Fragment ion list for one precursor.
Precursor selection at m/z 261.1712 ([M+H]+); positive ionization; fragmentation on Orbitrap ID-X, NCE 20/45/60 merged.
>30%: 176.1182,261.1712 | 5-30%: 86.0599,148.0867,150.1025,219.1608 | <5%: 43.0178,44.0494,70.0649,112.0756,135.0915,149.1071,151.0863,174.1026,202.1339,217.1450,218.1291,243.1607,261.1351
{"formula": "C14H20N4O", "smiles": "CC(=O)N1CCN(c2ncc3c(n2)CCCC3)CC1", "name": "1-[4-(5,6,7,8-tetrahydroquinazolin-2-yl)piperazin-1-yl]ethan-1-one"}
